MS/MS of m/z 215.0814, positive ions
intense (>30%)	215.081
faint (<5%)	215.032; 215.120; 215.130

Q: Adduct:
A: [M+H]+
Q: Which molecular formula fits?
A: C12H10N2O2
Q: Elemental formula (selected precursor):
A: C12H11N2O2+
Q: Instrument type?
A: Orbitrap ID-X
Q: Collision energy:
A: NCE 20%
